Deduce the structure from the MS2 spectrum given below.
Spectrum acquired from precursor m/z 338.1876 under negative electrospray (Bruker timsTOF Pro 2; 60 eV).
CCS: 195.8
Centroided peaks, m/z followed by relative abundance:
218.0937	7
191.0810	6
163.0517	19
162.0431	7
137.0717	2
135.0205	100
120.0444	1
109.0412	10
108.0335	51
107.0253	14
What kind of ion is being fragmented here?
[M-H]-
Neutral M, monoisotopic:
339.1947
Report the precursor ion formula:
C20H24N3O2-
Annotate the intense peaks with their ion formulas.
218.0937 C11H12N3O2-, 163.0517 C8H7N2O2-, 162.0431 C8H6N2O2-, 135.0205 C6H3N2O2-, 109.0412 C5H5N2O-, 108.0335 C5H4N2O-, 107.0253 C5H3N2O-
What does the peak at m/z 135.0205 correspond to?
C6H3N2O2-
Precursor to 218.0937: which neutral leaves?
C9H12
What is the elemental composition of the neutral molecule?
C20H25N3O2
From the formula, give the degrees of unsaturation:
10
Structural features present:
amide; tertiary amine; benzene ring; pyridine; piperidine
Report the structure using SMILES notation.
c1cc(=O)n(CC)cc1NC(=O)C1CCCN(Cc2ccccc2)C1
